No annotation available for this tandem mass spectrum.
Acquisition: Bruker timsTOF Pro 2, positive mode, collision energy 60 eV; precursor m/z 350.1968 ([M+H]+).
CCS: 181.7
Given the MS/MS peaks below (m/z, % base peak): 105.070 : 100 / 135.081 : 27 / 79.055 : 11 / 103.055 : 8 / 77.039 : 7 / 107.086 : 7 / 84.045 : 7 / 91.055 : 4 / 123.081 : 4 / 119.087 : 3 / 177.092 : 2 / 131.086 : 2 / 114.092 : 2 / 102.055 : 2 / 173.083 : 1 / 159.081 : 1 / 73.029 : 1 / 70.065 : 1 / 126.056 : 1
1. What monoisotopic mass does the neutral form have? 349.1889
2. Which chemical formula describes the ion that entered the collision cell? C19H28NO5+
3. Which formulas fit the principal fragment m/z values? 135.081 C9H11O+, 105.070 C8H9+, 103.055 C8H7+, 79.055 C6H7+, 77.039 C6H5+
4. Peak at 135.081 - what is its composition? C9H11O+
5. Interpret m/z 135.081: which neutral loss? C10H17NO4
6. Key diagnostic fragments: 77.039 = phenyl
7. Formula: C19H27NO5
8. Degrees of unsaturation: 7
9. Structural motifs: carboxylic acid, amide, benzene ring
10. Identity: 3-[3-(2,3-dimethylphenoxy)-N-(oxan-4-yl)propanamido]propanoic acid
11. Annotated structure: Cc1cccc(OCCC(=O)N(CCC(=O)O)C2CCOCC2)c1C
